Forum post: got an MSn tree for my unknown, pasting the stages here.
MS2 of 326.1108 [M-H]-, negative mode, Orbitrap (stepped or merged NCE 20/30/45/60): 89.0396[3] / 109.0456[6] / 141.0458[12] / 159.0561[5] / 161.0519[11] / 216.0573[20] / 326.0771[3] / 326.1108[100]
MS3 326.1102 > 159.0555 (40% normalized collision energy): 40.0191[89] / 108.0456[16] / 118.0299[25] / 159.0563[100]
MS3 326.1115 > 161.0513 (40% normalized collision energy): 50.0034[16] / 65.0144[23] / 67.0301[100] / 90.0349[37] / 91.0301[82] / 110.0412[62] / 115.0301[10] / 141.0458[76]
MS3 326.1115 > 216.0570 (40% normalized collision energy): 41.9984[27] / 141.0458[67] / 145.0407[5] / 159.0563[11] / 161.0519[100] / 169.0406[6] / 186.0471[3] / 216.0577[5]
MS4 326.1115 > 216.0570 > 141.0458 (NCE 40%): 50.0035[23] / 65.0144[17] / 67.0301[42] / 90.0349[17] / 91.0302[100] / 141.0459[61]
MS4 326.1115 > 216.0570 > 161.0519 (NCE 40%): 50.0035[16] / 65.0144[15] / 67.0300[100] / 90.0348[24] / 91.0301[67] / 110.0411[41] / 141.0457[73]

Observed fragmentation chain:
C18H14F2N3O- -(C9H8FNO)-> C9H6FN2-
1. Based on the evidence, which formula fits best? C18H15F2N3O
2. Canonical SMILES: Cc1ccc(F)cc1C(=O)NCc1ccc(-n2ccnc2)c(F)c1
